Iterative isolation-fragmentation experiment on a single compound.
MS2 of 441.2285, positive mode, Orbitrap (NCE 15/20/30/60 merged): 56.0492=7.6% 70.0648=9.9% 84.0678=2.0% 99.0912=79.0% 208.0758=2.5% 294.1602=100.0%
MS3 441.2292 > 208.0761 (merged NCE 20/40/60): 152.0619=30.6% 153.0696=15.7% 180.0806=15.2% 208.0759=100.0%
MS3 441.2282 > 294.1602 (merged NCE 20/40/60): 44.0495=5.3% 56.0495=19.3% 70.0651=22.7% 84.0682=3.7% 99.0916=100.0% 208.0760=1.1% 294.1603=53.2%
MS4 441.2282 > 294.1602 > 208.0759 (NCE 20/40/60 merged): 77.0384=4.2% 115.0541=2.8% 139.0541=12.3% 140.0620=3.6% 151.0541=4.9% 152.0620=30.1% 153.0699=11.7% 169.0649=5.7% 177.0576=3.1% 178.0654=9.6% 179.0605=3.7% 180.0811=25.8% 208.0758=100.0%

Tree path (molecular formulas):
C27H29N4O2+ -(C13H19N3O)-> C14H10NO+
C27H29N4O2+ -(C9H9NO)-> C18H20N3O+ -(C4H10N2)-> C14H10NO+
1. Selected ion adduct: [M+H]+
2. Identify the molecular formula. C27H28N4O2
3. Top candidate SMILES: c1(-c2ccccc2)ccc2oc(CN3CCN(C(=O)NCCc4ccccc4)CC3)nc2c1
